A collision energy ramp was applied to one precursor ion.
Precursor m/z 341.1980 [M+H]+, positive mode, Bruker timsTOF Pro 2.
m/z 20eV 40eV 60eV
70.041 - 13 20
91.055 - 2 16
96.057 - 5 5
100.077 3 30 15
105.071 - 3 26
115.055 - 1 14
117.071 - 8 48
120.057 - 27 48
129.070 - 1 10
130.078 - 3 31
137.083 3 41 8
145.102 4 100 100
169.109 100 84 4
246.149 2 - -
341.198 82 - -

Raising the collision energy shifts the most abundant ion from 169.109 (C7H13N4O+) to 145.102 (C11H13+).
- Fragment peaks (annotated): 169.109 C7H13N4O+, 145.102 C11H13+, 137.083 C6H9N4+, 130.078 C10H10+, 120.057 C6H6N3+, 117.071 C9H9+, 115.055 C9H7+, 105.071 C8H9+
- What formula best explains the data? C19H24N4O2
- Translate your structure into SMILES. COC1CC(c2ncn[nH]2)N(C(=O)Cc2ccc3c(c2)CCCC3)C1
